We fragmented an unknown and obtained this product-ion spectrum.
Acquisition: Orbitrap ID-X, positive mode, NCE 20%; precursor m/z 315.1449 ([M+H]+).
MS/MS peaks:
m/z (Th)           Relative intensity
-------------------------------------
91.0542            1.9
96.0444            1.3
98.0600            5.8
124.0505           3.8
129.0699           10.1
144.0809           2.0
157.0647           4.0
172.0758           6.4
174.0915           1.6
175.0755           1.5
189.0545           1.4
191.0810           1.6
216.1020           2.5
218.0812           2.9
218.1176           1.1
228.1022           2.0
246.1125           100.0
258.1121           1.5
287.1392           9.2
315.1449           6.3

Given [M+H]+, one obtains M = 315.1449 - 1.0073 = 314.1376 Da.
5 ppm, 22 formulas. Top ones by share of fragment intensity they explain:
C16H18N4O3 -0.8 ppm, 100%
C8H20ClFN8O2 -1.8 ppm, 96%
C10H19N8O2P +2.4 ppm, 97%
Tied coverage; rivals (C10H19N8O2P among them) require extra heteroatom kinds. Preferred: C16H18N4O3, -0.8 ppm, RDBE 10.
Candidate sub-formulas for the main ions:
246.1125 C14H16NO3+, loss of C2H3N3
172.0758 C11H10NO+, loss of C5H9N3O2
157.0647 C11H9O+, loss of C5H10N4O2
129.0699 C10H9+, loss of C6H10N4O3
124.0505 C5H6N3O+, loss of C11H13NO2
98.0600 C5H8NO+, loss of C11H11N3O2
Fragmentation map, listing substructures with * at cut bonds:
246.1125 *CCC(=O)N1CC(C(=O)O)C(c2ccccc2)C1
124.0505 *C(=O)CCn1ccnn1
The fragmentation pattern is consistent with c1cnnn1CCC(=O)N1CC(C(=O)O)C(c2ccccc2)C1, formula C16H18N4O3.
